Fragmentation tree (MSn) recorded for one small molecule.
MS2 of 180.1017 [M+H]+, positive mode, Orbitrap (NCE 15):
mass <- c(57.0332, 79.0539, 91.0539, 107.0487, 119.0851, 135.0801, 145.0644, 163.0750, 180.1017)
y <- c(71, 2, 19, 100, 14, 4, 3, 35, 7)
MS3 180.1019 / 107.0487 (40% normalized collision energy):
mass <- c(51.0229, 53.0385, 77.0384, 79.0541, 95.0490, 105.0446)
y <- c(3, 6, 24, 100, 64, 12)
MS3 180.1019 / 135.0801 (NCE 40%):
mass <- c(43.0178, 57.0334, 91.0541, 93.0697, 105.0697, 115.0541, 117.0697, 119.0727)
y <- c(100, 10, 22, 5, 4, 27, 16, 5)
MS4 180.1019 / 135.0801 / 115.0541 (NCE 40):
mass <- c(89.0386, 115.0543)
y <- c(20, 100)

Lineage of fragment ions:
C10H14NO2+, minus CH3NO gives C9H11O+, minus H4O gives C9H7+
1. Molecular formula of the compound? C10H13NO2
2. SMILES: CC(C(=O)O)C(N)c1ccccc1
